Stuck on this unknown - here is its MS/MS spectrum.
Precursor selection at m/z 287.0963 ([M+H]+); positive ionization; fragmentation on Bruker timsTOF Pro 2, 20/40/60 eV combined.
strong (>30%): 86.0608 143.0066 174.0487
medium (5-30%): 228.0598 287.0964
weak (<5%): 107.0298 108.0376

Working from [M+H]+: M = 287.0963 - 1.0073 = 286.0890 Da.
38 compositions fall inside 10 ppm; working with C13H16ClFN2O2 (+2.1 ppm; RDBE 6).
Assigned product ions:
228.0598 C11H12ClFNO+, loss of C2H5NO
174.0487 C8H10ClFN+, loss of C5H7NO2
143.0066 C7H5ClF+, loss of C6H12N2O2
107.0298 C7H4F+, loss of C6H13ClN2O2
86.0608 C4H8NO+, loss of C9H9ClFNO
Rough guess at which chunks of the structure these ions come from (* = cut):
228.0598 *CC(*)C(=O)N(C)Cc1ccc(F)cc1Cl
174.0487 *N(C)Cc1ccc(F)cc1Cl
143.0066 *Cc1ccc(F)cc1Cl
107.0298 *Cc1ccc(F)cc1*
The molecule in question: N-[(2-chloro-4-fluorophenyl)methyl]-N-methylmorpholine-3-carboxamide (C13H16ClFN2O2), SMILES CN(Cc1ccc(F)cc1Cl)C(=O)C1COCCN1.
